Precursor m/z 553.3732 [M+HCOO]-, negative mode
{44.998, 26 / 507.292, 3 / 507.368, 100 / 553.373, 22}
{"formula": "C30H52O6", "neutral_losses": "CH2O2 (formic acid from the adduct) to 507.368", "class": "Prenol lipids / Triterpenoids", "np_class": "Terpenoids > Triterpenoids > Lanostane, Tirucallane and Euphane triterpenoids", "name": "Fasciculol C", "smiles": "CC(C)(O)C(O)CCC(CO)C1CCC2(C)C3=C(CC(O)C12C)C1(C)CC(O)C(O)C(C)(C)C1CC3", "reported_from": "Hypholoma fasciculare, Hypholoma lateritium", "instrument": "Orbitrap ID-X", "collision_energy": "NCE 20"}
